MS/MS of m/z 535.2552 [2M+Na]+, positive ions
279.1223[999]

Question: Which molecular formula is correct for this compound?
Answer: C14H16N4O
Question: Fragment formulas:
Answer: 279.1223 C14H16N4NaO+
Question: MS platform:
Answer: Bruker timsTOF Pro 2
Question: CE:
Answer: 20/40/60 eV combined
Question: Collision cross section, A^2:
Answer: 232.1
